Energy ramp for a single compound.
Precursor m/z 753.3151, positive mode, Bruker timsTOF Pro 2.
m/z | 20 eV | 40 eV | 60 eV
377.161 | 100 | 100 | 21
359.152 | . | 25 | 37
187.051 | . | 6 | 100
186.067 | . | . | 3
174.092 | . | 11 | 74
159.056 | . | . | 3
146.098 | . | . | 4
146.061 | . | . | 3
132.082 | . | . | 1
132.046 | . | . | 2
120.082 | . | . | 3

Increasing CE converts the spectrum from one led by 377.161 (C21H21N4O3+) to one led by 187.051 (C10H7N2O2+).
How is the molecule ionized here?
[2M+H]+
Main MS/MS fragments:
377.161 C21H21N4O3+; 359.152 C21H19N4O2+; 187.051 C10H7N2O2+; 174.092 C11H12NO+
Anyone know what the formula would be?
C21H20N4O3
Inferred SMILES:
Cc1ccc(N2CCC(NC(=O)c3cccc(-c4nnc(C)o4)c3)C2=O)cc1
Common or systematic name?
3-(5-methyl-1,3,4-oxadiazol-2-yl)-N-[1-(4-methylphenyl)-2-oxopyrrolidin-3-yl]benzamide
